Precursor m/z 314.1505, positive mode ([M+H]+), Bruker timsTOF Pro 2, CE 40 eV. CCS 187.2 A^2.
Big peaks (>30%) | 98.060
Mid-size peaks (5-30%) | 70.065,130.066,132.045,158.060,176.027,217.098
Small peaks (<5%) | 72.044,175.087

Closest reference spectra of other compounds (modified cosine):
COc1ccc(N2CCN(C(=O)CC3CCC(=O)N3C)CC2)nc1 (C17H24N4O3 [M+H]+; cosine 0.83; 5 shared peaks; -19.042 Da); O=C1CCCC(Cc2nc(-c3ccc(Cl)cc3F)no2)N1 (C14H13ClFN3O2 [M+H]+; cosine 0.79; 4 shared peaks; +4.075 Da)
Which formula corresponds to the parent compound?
C17H19N3O3
Assigned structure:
N#Cc1ccc(OC2CN(C(=O)CC3CCCC(=O)N3)C2)cc1
